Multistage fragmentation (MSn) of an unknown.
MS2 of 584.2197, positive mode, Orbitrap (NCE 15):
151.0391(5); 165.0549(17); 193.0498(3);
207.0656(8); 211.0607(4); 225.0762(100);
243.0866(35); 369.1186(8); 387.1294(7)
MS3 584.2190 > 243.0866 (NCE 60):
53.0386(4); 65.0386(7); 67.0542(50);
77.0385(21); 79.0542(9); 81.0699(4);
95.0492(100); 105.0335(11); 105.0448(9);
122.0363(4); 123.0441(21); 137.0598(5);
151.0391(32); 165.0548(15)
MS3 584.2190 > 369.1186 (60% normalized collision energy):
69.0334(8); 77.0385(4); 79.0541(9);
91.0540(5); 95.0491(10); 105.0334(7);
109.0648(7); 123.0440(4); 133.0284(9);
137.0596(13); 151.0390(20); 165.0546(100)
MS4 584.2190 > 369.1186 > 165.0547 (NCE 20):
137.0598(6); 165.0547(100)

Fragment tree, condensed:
C23H38NO16+ -(C12H23NO10)-> C11H15O6+
C23H38NO16+ -(C6H17NO7)-> C17H21O9+ -(C8H12O6)-> C9H9O3+
Adduct: [M+NH4]+
Formula: C23H34O16
Class: Lipids and lipid-like molecules > Prenol lipids > Terpene glycosides
Smiles: CC=C1C(OC2OC(CO)C(O)C(O)C2O)OC=C(C(=O)OC)C1CC(=O)OC1OC(CO)C(O)C(O)C1O
Name: Methyl glucooleoside
